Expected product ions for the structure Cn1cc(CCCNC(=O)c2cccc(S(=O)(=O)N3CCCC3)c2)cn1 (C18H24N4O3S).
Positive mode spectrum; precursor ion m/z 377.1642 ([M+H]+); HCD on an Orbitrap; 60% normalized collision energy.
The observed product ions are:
idx | mz | Height | ion
--- | --- | --- | ---
1 | 65.038 | 9 | 
2 | 70.065 | 16 | C4H8N+
3 | 77.038 | 5 | C6H5+
4 | 93.033 | 7 | 
5 | 95.049 | 7 | 
6 | 95.060 | 8 | C5H7N2+
7 | 104.026 | 5 | C7H4O+
8 | 105.033 | 100 | C7H5O+
9 | 120.021 | 11 | 
10 | 121.028 | 39 | 
11 | 162.092 | 9 | C10H12NO+
12 | 168.996 | 31 | C7H5O3S+
